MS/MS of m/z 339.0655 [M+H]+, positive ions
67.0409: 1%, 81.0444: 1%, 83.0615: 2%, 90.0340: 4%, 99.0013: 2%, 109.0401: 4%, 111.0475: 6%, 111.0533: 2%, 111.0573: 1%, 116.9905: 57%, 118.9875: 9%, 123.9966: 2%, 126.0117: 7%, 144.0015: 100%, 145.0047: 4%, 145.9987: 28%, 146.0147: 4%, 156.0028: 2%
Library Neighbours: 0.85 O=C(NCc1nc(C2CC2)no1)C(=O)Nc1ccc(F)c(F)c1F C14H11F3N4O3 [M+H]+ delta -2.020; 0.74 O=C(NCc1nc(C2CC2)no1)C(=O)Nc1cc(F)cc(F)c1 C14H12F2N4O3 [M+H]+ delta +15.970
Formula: C14H12ClFN4O3
Fragments: 144.0015 C6H4ClFN+; 111.0475 C6H6FN+; 90.0340 C6H4N+
Groups: amide; benzene ring; aryl fluoride; aryl chloride
Smiles: O=C(NCc1nc(C2CC2)no1)C(=O)Nc1ccc(Cl)cc1F
Instrument: Bruker timsTOF Pro 2
Collision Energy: 60 eV
Ccs: 181.8
